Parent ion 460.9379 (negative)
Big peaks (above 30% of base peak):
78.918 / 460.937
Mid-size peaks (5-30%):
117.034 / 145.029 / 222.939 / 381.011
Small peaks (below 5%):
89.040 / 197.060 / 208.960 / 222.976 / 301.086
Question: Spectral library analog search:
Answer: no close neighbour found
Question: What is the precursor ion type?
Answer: [M-H]-
Question: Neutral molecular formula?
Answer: C20H16Br2O3
Question: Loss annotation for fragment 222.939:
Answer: C11H11BrO
Question: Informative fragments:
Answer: 78.918 = bromide
Question: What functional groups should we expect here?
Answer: ketone, phenol, benzene ring, aryl bromide
Question: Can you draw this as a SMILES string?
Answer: O=C1C(=Cc2ccc(O)c(Br)c2)CCCC1=Cc1ccc(O)c(Br)c1
Question: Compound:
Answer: Histone Acetyltransferase Inhibitor II
Question: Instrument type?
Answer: Orbitrap ID-X, MSn scans merged into one pseudo-MS2
Question: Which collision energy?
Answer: NCE 20/40/45/60 merged
